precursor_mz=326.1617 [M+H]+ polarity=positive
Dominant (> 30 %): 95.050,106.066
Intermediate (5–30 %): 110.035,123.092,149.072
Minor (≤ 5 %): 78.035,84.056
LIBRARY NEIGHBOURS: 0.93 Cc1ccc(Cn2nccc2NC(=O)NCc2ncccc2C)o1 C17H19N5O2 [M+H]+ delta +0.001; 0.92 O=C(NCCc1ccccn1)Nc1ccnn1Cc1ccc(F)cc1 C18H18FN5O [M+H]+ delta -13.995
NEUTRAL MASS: 325.1539
CANDIDATE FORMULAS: C17H19N5O2 (+1.7 ppm), C12H25FN3O4P (-6.9 ppm), C15H18F3N5 (+9.2 ppm); 31 CHNOPSFCl formulas within 10 ppm
FORMULA: C17H19N5O2
PRECURSOR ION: C17H20N5O2+
GROUPS: urea; pyridine; furan; pyrazole
SMILES: Cc1ccc(Cn2nccc2NC(=O)NC(C)c2ccccn2)o1
INSTRUMENT: Bruker timsTOF Pro 2
COLLISION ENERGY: 40 eV
CCS: 175.1
